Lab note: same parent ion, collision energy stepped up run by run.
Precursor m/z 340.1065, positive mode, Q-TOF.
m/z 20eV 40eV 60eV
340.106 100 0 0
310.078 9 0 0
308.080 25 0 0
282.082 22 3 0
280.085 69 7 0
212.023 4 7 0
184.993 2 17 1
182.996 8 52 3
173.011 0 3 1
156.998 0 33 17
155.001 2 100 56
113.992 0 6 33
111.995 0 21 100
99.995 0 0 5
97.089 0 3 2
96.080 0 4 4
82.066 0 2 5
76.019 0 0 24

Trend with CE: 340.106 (C15H19ClN3O4+) dominant early, 111.995 (C5H3ClN+) dominant late.
Q: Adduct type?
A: [M+H]+
Q: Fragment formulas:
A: 308.080 C14H15ClN3O3+; 280.085 C13H15ClN3O2+; 182.996 C7H4ClN2O2+; 155.001 C6H4ClN2O+; 111.995 C5H3ClN+; 76.019 C5H2N+
Q: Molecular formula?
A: C15H18ClN3O4
Q: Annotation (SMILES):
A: COC(=O)C1CCN(C(=O)c2ncc(C(N)=O)cc2Cl)CC1C
